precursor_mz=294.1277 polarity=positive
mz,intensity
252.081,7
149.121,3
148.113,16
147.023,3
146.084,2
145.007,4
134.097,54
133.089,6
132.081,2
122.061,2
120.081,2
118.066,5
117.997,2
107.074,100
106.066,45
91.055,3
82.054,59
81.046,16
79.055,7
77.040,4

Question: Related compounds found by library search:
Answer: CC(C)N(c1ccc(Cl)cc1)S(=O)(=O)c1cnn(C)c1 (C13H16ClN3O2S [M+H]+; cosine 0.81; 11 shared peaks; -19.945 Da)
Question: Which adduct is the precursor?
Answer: [M+H]+
Question: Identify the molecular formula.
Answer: C14H19N3O2S
Question: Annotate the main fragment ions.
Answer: 134.097 C9H12N+, 107.074 C7H9N+, 82.054 C4H6N2+
Question: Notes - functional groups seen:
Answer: aniline nitrogen, sulfonamide, benzene ring, pyrazole
Question: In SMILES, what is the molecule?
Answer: Cc1ccccc1N(C(C)C)S(=O)(=O)c1cnn(C)c1
Question: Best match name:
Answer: 1-methyl-N-(2-methylphenyl)-N-(propan-2-yl)-1H-pyrazole-4-sulfonamide
Question: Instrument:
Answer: Bruker timsTOF Pro 2
Question: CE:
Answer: 40 eV
